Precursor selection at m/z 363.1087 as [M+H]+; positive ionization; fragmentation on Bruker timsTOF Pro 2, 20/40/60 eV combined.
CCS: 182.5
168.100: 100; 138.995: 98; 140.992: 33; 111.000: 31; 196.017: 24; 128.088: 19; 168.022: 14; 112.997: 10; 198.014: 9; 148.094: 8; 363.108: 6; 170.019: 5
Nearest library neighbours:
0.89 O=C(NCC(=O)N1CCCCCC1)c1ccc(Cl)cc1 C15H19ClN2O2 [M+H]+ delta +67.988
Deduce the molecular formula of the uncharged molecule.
C16H18ClF3N2O2
Structural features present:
amide; benzene ring; pyrrolidine; trifluoromethyl; aryl chloride
Report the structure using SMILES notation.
CC1(C)C(C(F)(F)F)CCN1C(=O)CNC(=O)c1cccc(Cl)c1
